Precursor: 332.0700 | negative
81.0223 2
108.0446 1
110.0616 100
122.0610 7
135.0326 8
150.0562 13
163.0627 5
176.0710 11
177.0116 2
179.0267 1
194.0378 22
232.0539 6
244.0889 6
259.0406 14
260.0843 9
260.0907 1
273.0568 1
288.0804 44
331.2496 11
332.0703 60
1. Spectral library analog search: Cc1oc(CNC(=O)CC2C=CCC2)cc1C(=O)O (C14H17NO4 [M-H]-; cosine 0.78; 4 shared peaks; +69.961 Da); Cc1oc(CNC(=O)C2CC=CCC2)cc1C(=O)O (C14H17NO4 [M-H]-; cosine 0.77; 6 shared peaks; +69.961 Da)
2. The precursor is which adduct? [M-H]-
3. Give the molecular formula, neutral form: C17H16ClNO4
4. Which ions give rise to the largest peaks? 288.0804 C16H15ClNO2-, 194.0378 C10H9ClNO-, 176.0710 C10H10NO2-, 150.0562 C8H8NO2-, 110.0616 C6H8NO-
5. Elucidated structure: Cc1oc(CNC(=O)C2CC2c2cccc(Cl)c2)cc1C(=O)O
6. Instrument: Bruker timsTOF Pro 2
7. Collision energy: 20 eV
8. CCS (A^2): 184.6
